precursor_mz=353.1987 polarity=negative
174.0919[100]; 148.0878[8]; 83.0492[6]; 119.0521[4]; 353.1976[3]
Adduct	[M-H]-
Neutral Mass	354.2056
Candidate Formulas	C20H26N4O2 (+1.1 ppm), C17H30ClF3N2 (+2.9 ppm), C12H31ClN8S (-6.0 ppm), C13H31FN6S2 (+6.8 ppm), C17H30N4O2S (-8.4 ppm); 39 CHNOPSFCl formulas within 10 ppm
Formula	C20H26N4O2
Fragments	174.0919 C11H12NO-, 148.0878 C8H10N3-, 119.0521 C8H7O-, 83.0492 C5H7O-
Groups	amide, alcohol, benzene ring
Name	2-cyclopropyl-N-{[(1R,2R,4S)-2-hydroxy-4-(4-methyl-4H-1,2,4-triazol-3-yl)cyclopentyl]methyl}-5-methylbenzamide
Smiles	Cc1ccc(C2CC2)c(C(=O)NCC2CC(c3nncn3C)CC2O)c1
Instrument	Bruker timsTOF Pro 2
Collision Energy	40 eV
Ccs	188.3
